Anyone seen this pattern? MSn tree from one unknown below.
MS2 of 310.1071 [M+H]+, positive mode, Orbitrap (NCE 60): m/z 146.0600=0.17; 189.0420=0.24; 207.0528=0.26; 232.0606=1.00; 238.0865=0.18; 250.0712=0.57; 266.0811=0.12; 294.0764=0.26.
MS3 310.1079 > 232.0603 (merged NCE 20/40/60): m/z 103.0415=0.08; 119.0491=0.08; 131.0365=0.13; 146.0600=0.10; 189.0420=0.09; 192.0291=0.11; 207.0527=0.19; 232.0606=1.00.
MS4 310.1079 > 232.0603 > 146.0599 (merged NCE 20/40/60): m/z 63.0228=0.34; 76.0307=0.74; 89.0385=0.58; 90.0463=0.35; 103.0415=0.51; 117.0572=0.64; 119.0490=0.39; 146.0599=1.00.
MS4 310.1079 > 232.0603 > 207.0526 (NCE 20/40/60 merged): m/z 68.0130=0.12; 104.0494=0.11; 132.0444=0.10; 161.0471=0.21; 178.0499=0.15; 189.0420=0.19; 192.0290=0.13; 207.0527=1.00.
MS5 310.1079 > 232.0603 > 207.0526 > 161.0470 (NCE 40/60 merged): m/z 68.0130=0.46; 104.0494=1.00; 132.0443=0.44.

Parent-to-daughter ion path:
C18H16NO4+ -(C6H6)-> C12H10NO4+ -(C3H2O3)-> C9H8NO+
C18H16NO4+ -(C6H6)-> C12H10NO4+ -(C2H)-> C10H9NO4+ -(CH2O2)-> C9H7NO2+
{"formula": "C18H15NO4", "smiles": "COc1cc(OC)c2c(=O)c(C(=O)c3ccccc3)c[nH]c2c1"}
